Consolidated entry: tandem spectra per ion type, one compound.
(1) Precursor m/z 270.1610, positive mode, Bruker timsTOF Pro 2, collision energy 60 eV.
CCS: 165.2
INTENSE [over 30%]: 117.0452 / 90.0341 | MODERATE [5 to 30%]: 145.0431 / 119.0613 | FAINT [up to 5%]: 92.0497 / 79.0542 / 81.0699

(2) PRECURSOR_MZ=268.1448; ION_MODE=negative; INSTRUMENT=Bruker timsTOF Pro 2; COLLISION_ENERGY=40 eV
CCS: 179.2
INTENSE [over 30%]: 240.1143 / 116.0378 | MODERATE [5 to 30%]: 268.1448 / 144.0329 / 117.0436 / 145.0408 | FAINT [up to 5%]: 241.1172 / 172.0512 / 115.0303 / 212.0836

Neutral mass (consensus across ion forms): 269.1537 from 270.1610 as [M+H]+, 269.1521 from 268.1448 as [M-H]-
Q: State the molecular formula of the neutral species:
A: C16H19N3O
Q: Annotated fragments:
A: from the [M-H]- precursor, 240.1143 C14H14N3O-, 172.0512 C9H6N3O-, 145.0408 C8H5N2O-, 144.0329 C8H4N2O-, 116.0378 C7H4N2-
Q: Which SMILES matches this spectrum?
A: n1c[nH]c2ccc(C(=O)N3CCCC3C3CCC3)cc12
